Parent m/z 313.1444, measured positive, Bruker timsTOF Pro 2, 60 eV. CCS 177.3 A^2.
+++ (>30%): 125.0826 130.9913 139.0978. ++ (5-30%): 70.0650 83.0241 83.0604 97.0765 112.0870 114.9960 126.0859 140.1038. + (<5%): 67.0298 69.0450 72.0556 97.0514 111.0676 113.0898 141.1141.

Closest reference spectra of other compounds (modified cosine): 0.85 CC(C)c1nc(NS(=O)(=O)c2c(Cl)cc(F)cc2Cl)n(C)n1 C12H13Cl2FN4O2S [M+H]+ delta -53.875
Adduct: [M+H]+
Give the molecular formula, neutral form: C12H20N6O2S
Main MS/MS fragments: 139.0978 C6H11N4+; 130.9913 C3H3N2O2S+; 125.0826 C5H9N4+; 114.9960 C3H3N2OS+; 112.0870 C5H10N3+
Compound: N-[1-methyl-3-(propan-2-yl)-1H-1,2,4-triazol-5-yl]-1-(propan-2-yl)-1H-pyrazole-4-sulfonamide
Output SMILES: CC(C)c1nc(NS(=O)(=O)c2cnn(C(C)C)c2)n(C)n1
